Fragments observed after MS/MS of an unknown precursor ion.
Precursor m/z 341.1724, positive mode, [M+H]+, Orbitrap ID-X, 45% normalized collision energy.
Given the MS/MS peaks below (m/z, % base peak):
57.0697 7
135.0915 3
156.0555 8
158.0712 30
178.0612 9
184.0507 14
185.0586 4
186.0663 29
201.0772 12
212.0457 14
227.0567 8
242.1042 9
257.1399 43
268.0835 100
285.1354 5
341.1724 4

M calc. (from [M+H]+): 341.1724 - 1.0073 = 340.1651 Da
Mass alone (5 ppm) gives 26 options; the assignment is C17H20N6O2, error +1.0 ppm, RDBE 11.
Which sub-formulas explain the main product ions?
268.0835 C13H10N5O2+, loss of C4H11N
257.1399 C14H17N4O+, loss of C3H4N2O
186.0663 C10H8N3O+, loss of C7H13N3O
184.0507 C10H6N3O+, loss of C7H15N3O
158.0712 C9H8N3+, loss of C8H13N3O2
Pretty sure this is N-BUTYL-5-METHYL-1-[4-(3-METHYL-1,2,4-OXADIAZOL-5-YL)PYRIDIN-2-YL]-1H-PYRAZOLE-4-CARBOXAMIDE, C17H20N6O2, SMILES CCCCNC(=O)c1cnn(-c2cc(-c3nc(C)no3)ccn2)c1C.
